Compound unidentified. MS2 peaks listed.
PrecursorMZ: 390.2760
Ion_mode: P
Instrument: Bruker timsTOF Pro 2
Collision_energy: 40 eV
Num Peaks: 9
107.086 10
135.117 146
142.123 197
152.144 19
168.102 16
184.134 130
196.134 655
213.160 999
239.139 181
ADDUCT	[M+H]+
FORMULA	C22H35N3O3
NAME	1-(adamantan-1-yl)-3-(3-{7-oxa-2-azaspiro[4.5]decan-2-yl}-3-oxopropyl)urea
SMILES	C1C2CC3CC(C2)CC1(NC(=O)NCCC(=O)N1CCC2(CCCOC2)C1)C3
